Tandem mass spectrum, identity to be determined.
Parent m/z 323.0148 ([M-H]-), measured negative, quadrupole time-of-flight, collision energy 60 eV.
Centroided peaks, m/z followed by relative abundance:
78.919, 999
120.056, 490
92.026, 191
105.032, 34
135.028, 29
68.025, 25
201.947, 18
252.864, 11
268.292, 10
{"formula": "C12H13BrN4O2", "smiles": "Cc1cc(Br)oc1C(=O)NC1(c2nnc[nH]2)CCC1", "name": "5-bromo-3-methyl-N-[1-(4H-1,2,4-triazol-3-yl)cyclobutyl]furan-2-carboxamide"}
